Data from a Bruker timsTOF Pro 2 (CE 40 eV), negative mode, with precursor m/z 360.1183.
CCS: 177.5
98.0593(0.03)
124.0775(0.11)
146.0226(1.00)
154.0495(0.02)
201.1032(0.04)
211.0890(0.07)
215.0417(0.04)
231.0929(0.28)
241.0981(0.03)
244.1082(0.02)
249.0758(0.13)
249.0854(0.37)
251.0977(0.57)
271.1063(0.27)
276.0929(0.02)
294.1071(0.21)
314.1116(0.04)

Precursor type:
[M+HCOO]-
Which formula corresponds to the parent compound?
C14H16F3N3O2
Assign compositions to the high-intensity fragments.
251.0977 C13H13F2N2O-, 231.0929 C13H12FN2O-, 146.0226 C6H3F3N-
Total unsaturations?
7
Substructures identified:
amide, pyridine, piperidine, trifluoromethyl
Give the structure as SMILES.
CC1CCC(C(N)=O)CN1C(=O)c1ccc(C(F)(F)F)nc1
Name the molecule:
6-methyl-1-[6-(trifluoromethyl)pyridine-3-carbonyl]piperidine-3-carboxamide
